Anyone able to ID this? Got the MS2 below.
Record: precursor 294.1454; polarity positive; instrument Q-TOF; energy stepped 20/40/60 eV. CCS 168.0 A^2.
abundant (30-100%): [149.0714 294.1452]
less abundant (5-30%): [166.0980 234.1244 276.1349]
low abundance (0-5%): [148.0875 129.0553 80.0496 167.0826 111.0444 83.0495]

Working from [M+H]+: M = 294.1454 - 1.0073 = 293.1381 Da.
At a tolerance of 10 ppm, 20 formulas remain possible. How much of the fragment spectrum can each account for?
C14H19N3O4 +1.9 ppm, 100%
C12H24NO5P -3.7 ppm, 100%
C13H24ClNO4 -4.3 ppm, 98%
C12H16FN7O -6.5 ppm, 97%
Equal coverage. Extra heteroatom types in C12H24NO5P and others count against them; C14H19N3O4 stands (+1.9 ppm, RDBE 7).
The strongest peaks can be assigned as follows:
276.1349 C14H18N3O3+, loss of water (H2O)
234.1244 C12H16N3O2+, loss of acetic acid (C2H4O2)
166.0980 C8H12N3O+, loss of C6H8O3
149.0714 C8H9N2O+, loss of C6H11NO3
148.0875 C8H10N3+, loss of C6H10O4
Structure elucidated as Cn1nc(C(=O)NC2(CC(=O)O)CCOC2)cc1C1CC1; its formula is C14H19N3O4.
